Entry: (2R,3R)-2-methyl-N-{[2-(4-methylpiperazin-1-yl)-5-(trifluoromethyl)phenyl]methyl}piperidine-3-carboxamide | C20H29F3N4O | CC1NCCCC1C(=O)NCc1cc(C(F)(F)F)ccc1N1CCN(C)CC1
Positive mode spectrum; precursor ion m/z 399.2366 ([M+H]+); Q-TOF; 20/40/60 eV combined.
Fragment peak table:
# Ion m/z  height
399.2381  1.00
379.2321  0.03
359.2257  0.08
257.1271  0.26
242.1032  0.09
237.1208  0.02
233.1455  0.04
214.0848  0.24
199.0600  0.02
186.0538  0.05
166.0471  0.04
155.1188  0.03
126.0925  0.10
98.0975  0.08
Ion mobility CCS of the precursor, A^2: 191.6
